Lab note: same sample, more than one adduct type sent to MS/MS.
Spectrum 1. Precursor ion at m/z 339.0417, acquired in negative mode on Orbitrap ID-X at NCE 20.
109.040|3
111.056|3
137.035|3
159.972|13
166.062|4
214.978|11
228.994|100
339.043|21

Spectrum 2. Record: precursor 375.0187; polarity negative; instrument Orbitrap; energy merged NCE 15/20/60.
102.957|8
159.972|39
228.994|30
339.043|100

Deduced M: 340.0490 from 339.0417 as [M-H]-, 340.0493 from 375.0187 as [M+Cl]-.
Give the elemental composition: C14H14Cl2N4O2. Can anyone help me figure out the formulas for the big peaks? from the [M+Cl]- precursor, 339.043 C14H13Cl2N4O2-, 228.994 C9H7Cl2N2O-. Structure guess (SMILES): Cc1noc(C2CN(CC(=O)Nc3ccc(Cl)c(Cl)c3)C2)n1.
